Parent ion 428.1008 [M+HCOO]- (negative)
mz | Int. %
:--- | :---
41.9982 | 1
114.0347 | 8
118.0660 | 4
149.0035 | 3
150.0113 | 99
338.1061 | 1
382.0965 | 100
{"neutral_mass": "383.1037", "formula": "C20H18ClN3O3", "fragments": "382.0965 C20H17ClN3O3-; 150.0113 C8H5ClN-; 114.0347 C8H4N-", "rdbe": "13", "smiles": "CC(NC(=O)c1cc2cc(Cl)ccc2[nH]1)c1cccc(N2CCOC2=O)c1", "name": "5-chloro-N-{1-[3-(2-oxo-1,3-oxazolidin-3-yl)phenyl]ethyl}-1H-indole-2-carboxamide", "instrument": "Orbitrap ID-X, MSn scans merged into one pseudo-MS2", "collision_energy": "stepped or merged NCE 15/20/40/60"}
